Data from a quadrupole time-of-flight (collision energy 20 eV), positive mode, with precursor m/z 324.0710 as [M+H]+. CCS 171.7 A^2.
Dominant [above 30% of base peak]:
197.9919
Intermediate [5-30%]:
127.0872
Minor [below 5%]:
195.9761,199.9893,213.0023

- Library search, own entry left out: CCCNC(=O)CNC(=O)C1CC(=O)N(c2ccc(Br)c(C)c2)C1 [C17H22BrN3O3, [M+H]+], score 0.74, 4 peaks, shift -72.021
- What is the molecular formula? C14H18BrN3O
- Label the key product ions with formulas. 197.9919 C8H9BrN+; 127.0872 C6H11N2O+
- Connectivity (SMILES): Cc1cc(Br)ccc1NCc1nc(C(C)(C)C)no1
